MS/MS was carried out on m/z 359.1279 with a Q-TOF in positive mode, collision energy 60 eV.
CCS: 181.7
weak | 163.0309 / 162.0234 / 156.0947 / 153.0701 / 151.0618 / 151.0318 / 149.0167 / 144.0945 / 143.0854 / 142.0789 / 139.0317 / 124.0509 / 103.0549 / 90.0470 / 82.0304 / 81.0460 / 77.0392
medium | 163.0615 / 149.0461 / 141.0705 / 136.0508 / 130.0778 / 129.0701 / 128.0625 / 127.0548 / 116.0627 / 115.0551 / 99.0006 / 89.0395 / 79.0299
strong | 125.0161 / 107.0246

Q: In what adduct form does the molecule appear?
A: [M+H]+
Q: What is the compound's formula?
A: C18H19ClN4O2
Q: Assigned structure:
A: Cc1noc2ncnc(NCC3(c4cccc(Cl)c4)CCOCC3)c12
